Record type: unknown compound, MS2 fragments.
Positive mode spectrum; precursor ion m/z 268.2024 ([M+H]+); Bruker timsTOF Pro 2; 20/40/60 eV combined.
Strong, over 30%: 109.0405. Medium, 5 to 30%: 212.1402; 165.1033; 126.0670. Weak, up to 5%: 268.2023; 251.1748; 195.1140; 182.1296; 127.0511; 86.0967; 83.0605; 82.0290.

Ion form [M+H]+; neutral M computed as 268.2024 - 1.0073 = 267.1951.
Formula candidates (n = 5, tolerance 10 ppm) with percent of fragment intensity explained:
C14H25N3O2 +1.7 ppm, 100%
C9H26ClN7 +4.9 ppm, 91%
C7H22FN9O +7.4 ppm, 28%
Flag: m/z 126.0670 has no C9H26ClN7-derived formula; C14H25N3O2 gives C5H8N3O+.
C14H25N3O2 explains the most fragment signal, so it is taken as the formula (+1.7 ppm, 4 rings plus double bonds).
Breaking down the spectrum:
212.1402 C10H18N3O2+, loss of butene (C4H8)
165.1033 C9H13N2O+, loss of C5H13NO
126.0670 C5H8N3O+, loss of C9H18O
109.0405 C5H5N2O+, loss of C9H21NO
86.0967 C5H12N+, loss of C9H14N2O2
83.0605 C4H7N2+, loss of C10H19NO2
Structure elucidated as CCC(C)(CO)NC(=O)c1cnn(C(C)(C)C)c1C; its formula is C14H25N3O2.
